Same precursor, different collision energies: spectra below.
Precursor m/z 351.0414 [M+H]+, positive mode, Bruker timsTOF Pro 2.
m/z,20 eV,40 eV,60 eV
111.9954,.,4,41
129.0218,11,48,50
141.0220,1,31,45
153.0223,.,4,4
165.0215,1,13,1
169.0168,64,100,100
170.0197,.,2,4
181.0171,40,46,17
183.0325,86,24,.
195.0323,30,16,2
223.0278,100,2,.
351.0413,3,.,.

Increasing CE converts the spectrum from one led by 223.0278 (C10H8ClN2O2+) to one led by 169.0168 (C7H6ClN2O+).
- Provide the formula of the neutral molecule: C15H12Cl2N4O2
- Which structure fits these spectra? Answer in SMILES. c1cnc(NC(=O)C2CC2C(=O)Nc2ncccc2Cl)c(Cl)c1
- Name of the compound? (1R,2R)-N1,N2-bis(3-chloropyridin-2-yl)cyclopropane-1,2-dicarboxamide
